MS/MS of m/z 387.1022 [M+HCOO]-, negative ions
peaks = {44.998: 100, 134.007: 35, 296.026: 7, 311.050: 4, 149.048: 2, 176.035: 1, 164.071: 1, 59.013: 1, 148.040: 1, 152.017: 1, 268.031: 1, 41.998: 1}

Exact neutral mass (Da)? 342.1038
Formula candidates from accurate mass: C18H18N2O3S (+0.5 ppm), C18H15F5O (-0.9 ppm), C10H19F5N2O3S (+1.0 ppm), C11H12F6N6 (+3.6 ppm), C13H18F4N2O2S (+4.3 ppm); 44 CHNOPSFCl formulas within 5 ppm
Deduce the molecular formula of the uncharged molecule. C18H18N2O3S
Which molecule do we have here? N-[1-(3,4-dimethoxyphenyl)ethyl]-1,3-benzothiazole-6-carboxamide
Propose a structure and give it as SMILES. COc1ccc(C(C)NC(=O)c2ccc3ncsc3c2)cc1OC
MS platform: Orbitrap ID-X
Collision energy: NCE 60%
